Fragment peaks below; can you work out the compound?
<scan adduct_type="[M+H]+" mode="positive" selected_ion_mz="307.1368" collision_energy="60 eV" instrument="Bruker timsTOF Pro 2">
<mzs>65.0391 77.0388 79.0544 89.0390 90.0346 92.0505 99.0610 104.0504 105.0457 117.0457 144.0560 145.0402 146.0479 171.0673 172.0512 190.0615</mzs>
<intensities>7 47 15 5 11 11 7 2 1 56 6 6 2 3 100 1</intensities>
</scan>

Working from [M+H]+: M = 307.1368 - 1.0073 = 306.1295 Da.
Formula: C15H16F2N4O, +1.0 ppm, RDBE 9 (one of 35 candidates at 10 ppm).
Consistent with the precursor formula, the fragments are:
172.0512 C9H6N3O+, loss of C6H11F2N
99.0610 C6H8F+, loss of C9H9FN4O
79.0544 C6H7+, loss of C9H10F2N4O
77.0388 C6H5+, loss of C9H12F2N4O; phenyl
65.0391 C5H5+, loss of C10H12F2N4O
Matched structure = N-(4,4-difluorocyclohexyl)-1-phenyl-1H-1,2,4-triazole-3-carboxamide, C15H16F2N4O, O=C(NC1CCC(F)(F)CC1)c1ncn(-c2ccccc2)n1
